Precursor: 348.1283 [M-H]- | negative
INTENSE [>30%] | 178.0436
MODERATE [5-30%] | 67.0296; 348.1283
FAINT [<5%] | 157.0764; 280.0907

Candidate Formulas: C15H24FNO5S (-1.0 ppm), C10H23Cl2F2N7 (-1.2 ppm), C19H19N5S (-1.5 ppm), C9H25FN5O4PS (+2.0 ppm), C12H25F2NO6S (-4.3 ppm); 30 CHNOPSFCl formulas within 5 ppm
Formula: C19H19N5S
Smiles: Cc1nc(NCc2ccccc2Cn2ccnc2)c2c(C)csc2n1
Instrument: Orbitrap ID-X
Collision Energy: NCE 30%
